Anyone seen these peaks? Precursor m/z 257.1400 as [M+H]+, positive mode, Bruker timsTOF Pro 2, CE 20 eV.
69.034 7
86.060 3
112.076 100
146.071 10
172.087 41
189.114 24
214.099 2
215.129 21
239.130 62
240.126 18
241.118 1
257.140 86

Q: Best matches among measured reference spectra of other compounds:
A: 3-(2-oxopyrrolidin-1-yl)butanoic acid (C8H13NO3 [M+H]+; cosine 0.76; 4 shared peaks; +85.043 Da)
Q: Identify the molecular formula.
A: C14H16N4O
Q: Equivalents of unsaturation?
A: 9
Q: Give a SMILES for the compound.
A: CC1CC(=O)NCCN1c1cnc2ccccc2n1
